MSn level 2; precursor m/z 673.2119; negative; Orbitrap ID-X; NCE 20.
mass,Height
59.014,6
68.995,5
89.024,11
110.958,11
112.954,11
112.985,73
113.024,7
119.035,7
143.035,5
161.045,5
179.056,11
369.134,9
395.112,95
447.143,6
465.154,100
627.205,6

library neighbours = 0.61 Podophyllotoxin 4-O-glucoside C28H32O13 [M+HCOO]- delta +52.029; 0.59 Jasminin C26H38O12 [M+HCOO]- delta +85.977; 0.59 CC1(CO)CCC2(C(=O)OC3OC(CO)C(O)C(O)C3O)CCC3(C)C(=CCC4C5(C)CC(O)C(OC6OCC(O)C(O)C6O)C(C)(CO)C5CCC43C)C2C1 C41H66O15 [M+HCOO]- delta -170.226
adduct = [M+HCOO]-
formula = C32H36O13
fragments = 465.154 C26H25O8-; 395.112 C22H19O7-; 369.134 C21H21O6-; 179.056 C6H11O6-; 89.024 C3H5O3-
class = Macrolides and analogues
np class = Terpenoids / Monoterpenoids
smiles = CC=C1C(OC2OC(CO)C(O)C(O)C2O)OC=C2C(=O)OCCc3ccc(O)c(c3)Oc3ccc(cc3)CCOC(=O)CC21
reported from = Fraxinus uhdei
